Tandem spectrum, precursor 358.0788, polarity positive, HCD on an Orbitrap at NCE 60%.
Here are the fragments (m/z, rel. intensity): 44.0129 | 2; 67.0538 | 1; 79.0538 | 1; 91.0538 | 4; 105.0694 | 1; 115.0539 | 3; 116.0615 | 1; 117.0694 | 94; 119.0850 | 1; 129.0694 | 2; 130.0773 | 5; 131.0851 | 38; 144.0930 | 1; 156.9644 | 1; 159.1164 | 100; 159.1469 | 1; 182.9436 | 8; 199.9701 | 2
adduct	[M+H]+
precursor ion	C19H21BrNO+
fragments	159.1164 C12H15+; 131.0851 C10H11+; 117.0694 C9H9+
formula	C19H20BrNO
rdbe	10
smiles	CC(NC(=O)c1ccc(Br)cc1)c1ccc2c(c1)CCCC2
